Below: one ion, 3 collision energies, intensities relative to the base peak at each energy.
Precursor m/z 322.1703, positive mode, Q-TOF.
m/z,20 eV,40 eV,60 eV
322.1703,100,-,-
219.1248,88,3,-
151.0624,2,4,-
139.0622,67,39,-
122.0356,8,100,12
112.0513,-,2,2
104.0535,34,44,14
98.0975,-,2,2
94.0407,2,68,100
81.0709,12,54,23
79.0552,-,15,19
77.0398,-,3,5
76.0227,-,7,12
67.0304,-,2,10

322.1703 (C15H24N5OS+) is most intense at low collision energy but is overtaken by 94.0407 (C4H4N3+) at high collision energy.
{"adduct": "[M+H]+", "fragments": "219.1248 C11H15N4O+, 139.0622 C5H7N4O+, 122.0356 C5H4N3O+, 104.0535 C4H10NS+, 94.0407 C4H4N3+, 81.0709 C6H9+, 79.0552 C6H7+, 76.0227 C2H6NS+", "formula": "C15H23N5OS", "smiles": "Nc1nccnc1C(=O)NCC1(N2CCSCC2)CCCC1", "name": "3-amino-N-{[1-(thiomorpholin-4-yl)cyclopentyl]methyl}pyrazine-2-carboxamide"}
